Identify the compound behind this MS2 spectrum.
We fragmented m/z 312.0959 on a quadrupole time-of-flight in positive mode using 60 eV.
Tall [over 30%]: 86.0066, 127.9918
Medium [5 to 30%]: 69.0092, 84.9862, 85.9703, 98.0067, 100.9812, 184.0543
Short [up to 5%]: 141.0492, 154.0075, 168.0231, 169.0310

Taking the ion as [M+H]+, the neutral mass is 312.0959 - 1.0073 = 311.0886 Da.
51 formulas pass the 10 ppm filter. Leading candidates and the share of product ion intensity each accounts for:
C12H17N5OS2 +3.8 ppm, 100%
C12H17F3NO3P -3.8 ppm, 100%
C14H15F2N3OS -5.7 ppm, 100%
Candidate C12H17N5OS2 preferred (+3.8 ppm, RDBE 7); candidates such as C12H17F3NO3P achieve the same coverage only with more heteroatom kinds.
What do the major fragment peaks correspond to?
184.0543 C7H10N3OS+, loss of C5H8N2S
169.0310 C6H7N3OS+, loss of C6H11N2S
127.9918 C3H2N3OS+, loss of C9H16N2S
98.0067 C4H4NS+, loss of C8H14N4OS
86.0066 C3H4NS+, loss of C9H14N4OS
84.9862 C2HN2S+, loss of C10H17N3OS
69.0092 C2HN2O+, loss of C10H17N3S2
Bond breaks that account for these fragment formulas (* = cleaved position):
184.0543 *C(=O)Nc1nnc(C(C)(C)C)s1
169.0310 *NC(=O)N(C)Cc1nccs1
127.9918 *C(=O)Nc1nnc(*)s1
98.0067 *Cc1nccs1
The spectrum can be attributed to 1-(5-tert-butyl-1,3,4-thiadiazol-2-yl)-3-methyl-3-[(1,3-thiazol-2-yl)methyl]urea, C12H17N5OS2, CN(Cc1nccs1)C(=O)Nc1nnc(C(C)(C)C)s1.
